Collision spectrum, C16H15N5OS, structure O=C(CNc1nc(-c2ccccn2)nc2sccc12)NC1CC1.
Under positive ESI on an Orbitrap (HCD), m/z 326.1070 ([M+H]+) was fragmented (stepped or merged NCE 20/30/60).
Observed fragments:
96.044 (I=0.185)
155.016 (I=0.033)
212.028 (I=0.777)
230.038 (I=0.117)
241.054 (I=1.000)
269.049 (I=0.375)
326.107 (I=0.242)
